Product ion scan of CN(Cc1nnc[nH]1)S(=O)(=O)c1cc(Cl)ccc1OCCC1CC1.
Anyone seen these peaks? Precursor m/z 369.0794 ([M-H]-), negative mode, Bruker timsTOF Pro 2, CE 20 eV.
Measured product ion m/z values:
strong (>30%): 288.0477
medium (5-30%): 190.9580 219.0442 219.9850 369.0805
weak (<5%): 192.0335 204.0210 283.0068
CCS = 179.6
